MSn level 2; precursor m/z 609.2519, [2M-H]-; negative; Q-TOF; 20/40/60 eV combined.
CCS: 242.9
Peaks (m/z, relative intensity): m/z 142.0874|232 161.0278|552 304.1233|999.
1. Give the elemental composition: C13H23NO5S
2. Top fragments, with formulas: 304.1233 C13H22NO5S-, 161.0278 C6H9O3S-, 142.0874 C7H12NO2-
3. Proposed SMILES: CC(C)(C)S(=O)(=O)CC(=O)N1CCC(CC(=O)O)CC1
4. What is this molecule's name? 2-{1-[2-(2-methylpropane-2-sulfonyl)acetyl]piperidin-4-yl}acetic acid
